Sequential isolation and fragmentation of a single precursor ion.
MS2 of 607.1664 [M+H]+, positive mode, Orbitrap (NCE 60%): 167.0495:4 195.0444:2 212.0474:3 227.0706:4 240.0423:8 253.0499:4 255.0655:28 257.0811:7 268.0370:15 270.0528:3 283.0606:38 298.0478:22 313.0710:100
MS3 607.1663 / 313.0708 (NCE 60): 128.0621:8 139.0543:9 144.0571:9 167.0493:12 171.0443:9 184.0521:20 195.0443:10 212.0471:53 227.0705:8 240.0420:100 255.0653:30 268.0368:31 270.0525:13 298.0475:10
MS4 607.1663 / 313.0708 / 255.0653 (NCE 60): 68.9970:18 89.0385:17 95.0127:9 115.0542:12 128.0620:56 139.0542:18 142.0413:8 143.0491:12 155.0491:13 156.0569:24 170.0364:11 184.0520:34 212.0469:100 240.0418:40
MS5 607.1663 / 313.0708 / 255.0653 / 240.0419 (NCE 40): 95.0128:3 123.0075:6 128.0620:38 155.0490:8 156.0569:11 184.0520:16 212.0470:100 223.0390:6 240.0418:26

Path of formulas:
C28H31O15+, minus C11H18O9 gives C17H13O6+, minus C2H2O2 gives C15H11O4+, minus CH3 gives C14H8O4+
1. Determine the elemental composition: C28H30O15
2. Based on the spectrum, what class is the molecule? Phenylpropanoids and polyketides > Isoflavonoids > Isoflavonoid O-glycosides
3. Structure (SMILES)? COc1cc2c(=O)c(-c3ccc4c(c3)OCO4)coc2cc1OC1OC(COC2OCC(O)(CO)C2O)C(O)C(O)C1O
